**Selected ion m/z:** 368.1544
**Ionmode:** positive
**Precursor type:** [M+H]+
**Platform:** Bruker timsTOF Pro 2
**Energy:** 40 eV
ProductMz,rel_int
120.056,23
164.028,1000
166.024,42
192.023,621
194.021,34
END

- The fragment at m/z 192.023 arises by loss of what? C11H16N2
- What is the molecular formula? C19H21N5OS
- Compute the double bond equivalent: 12
- Tentative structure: Cn1cc(-c2ncc(C(=O)N3CC(CN)C(c4ccccc4)C3)s2)cn1
- Common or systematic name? 1-[(3R,4R)-1-[2-(1-methyl-1H-pyrazol-4-yl)-1,3-thiazole-5-carbonyl]-4-phenylpyrrolidin-3-yl]methanamine
